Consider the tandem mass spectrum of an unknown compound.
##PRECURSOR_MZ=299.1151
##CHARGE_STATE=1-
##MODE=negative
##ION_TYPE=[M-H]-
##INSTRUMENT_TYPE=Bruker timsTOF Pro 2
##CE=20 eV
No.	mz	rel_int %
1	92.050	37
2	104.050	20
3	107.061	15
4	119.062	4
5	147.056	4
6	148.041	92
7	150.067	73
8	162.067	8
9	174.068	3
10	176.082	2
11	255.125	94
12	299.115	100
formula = C15H16N4O3
smiles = Cc1ncc(C(=O)NC(Cc2ccncc2)C(=O)O)c(C)n1
